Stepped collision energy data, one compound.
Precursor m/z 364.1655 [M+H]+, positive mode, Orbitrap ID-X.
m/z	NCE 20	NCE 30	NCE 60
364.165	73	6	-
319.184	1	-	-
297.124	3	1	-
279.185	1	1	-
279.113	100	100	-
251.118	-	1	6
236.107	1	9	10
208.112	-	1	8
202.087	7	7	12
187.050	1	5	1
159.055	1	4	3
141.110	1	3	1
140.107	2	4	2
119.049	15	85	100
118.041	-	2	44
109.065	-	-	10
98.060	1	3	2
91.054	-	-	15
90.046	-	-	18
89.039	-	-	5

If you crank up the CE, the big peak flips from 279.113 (C17H15N2O2+) to 119.049 (C8H7O+).
Fragments	279.113 C17H15N2O2+, 236.107 C16H14NO+, 202.087 C12H12NO2+, 119.049 C8H7O+, 118.041 C8H6O+, 91.054 C7H7+, 90.046 C7H6+
Formula	C21H21N3O3
Smiles	O=C(Nc1ccc2c(c1)C(=O)NCC2)c1ccc(CN2CCCC2=O)cc1
